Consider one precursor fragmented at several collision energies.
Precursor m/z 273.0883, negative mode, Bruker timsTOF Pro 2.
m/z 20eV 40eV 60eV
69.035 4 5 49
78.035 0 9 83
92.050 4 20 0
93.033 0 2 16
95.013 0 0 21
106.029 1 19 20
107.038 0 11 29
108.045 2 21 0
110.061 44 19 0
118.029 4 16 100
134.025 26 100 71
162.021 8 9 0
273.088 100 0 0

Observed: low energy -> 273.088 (C14H13N2O4-) base peak; high energy -> 118.029 (C7H4NO-) base peak.
adduct	[M-H]-
formula	C14H14N2O4
smiles	Cc1noc(C)c1CC(=O)Nc1ccc2c(c1)OCO2
